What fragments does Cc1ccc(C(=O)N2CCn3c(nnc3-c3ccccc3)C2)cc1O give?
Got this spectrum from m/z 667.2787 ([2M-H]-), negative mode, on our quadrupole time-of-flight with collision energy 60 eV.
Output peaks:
174.0567/3 [C10H8NO2-] 176.0721/64 [C10H10NO2-] 307.1194/8 [C17H15N4O2-] 333.1364/100 [C19H17N4O2-]
CCS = 254.1
